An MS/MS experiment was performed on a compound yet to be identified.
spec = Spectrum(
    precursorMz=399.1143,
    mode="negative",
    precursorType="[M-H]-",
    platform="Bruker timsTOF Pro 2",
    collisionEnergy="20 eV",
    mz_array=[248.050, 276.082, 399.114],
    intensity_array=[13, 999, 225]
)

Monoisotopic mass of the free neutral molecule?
400.1205
m/z 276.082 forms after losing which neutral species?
C6H5NO2
Identify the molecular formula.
C19H20N4O4S
Key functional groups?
amide, sulfone, benzene ring, pyrrolidine, furan, pyrimidine
SMILES:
CS(=O)(=O)c1ccc2ncnc(N3CCCC3C(=O)NCc3ccco3)c2c1
